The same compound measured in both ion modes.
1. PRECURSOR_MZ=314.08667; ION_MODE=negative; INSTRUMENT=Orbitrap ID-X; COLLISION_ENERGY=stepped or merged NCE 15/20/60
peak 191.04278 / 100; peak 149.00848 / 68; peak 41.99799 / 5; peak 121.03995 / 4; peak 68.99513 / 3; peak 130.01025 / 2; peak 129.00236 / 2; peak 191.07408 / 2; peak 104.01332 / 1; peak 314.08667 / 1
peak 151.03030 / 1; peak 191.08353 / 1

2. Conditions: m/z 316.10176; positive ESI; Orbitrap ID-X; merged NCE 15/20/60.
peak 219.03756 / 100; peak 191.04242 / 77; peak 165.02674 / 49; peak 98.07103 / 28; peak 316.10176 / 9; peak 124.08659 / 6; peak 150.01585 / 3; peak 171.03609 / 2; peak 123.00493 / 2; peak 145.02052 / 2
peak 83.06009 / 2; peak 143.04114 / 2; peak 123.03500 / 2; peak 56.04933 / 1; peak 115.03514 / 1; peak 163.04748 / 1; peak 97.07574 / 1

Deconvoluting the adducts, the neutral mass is 315.0939 from 314.08667 as [M-H]-; 315.0945 from 316.10176 as [M+H]+.
State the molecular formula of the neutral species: C12H12F3N5O2. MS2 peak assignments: from the [M+H]+ precursor, 219.03756 C8H6F3N2O2+; 191.04242 C7H6F3N2O+; 165.02674 C5H4F3N2O+; 124.08659 C6H10N3+; 98.07103 C4H8N3+. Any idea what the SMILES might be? CC(C(=O)Nc1cnn(C)c1)n1nc(C(F)(F)F)ccc1=O.
